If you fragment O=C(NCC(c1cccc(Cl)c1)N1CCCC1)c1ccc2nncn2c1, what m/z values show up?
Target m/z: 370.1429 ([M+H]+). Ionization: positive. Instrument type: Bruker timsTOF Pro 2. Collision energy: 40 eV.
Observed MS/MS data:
[72.0810, 8], [119.0243, 7], [146.0354, 100], [174.0537, 3], [299.0695, 7]
CCS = 193.3
